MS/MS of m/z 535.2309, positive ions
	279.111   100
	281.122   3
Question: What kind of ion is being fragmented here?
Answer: [2M+Na]+
Question: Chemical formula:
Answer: C15H16N2O2
Question: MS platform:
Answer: Bruker timsTOF Pro 2
Question: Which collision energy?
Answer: 20/40/60 eV combined
Question: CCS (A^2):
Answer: 229.4
